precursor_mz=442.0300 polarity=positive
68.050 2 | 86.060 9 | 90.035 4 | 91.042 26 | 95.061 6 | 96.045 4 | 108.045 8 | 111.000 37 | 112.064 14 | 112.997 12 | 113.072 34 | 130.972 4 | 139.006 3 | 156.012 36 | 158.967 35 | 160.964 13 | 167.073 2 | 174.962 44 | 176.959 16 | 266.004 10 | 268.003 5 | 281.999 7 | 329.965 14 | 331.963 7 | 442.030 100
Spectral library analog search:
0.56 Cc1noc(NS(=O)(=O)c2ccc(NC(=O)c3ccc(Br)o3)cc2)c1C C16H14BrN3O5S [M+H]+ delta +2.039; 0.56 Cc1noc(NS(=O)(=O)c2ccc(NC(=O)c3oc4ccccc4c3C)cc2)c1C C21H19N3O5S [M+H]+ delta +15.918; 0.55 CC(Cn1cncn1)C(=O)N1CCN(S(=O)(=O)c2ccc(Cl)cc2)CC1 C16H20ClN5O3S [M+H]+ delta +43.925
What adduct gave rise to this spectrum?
[M+H]+
Candidate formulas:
C15H16Cl2F2N3O4P (+0.8 ppm), C17H16ClN3O5S2 (+1.7 ppm), C12H17Cl2F3N3O5P (-1.8 ppm), C9H17ClF5N3O5S2 (+2.0 ppm), C19H7F3N5O3P (-2.6 ppm); 325 CHNOPSFCl formulas within 10 ppm
Elemental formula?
C17H16ClN3O5S2
How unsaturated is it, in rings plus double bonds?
11
Give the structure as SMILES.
O=S(=O)(Nc1onc(C)c1C)c1ccc(NS(=O)(=O)c2ccc(Cl)cc2)cc1
Which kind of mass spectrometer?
Bruker timsTOF Pro 2
CE:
20/40/60 eV combined
CCS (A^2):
191.4
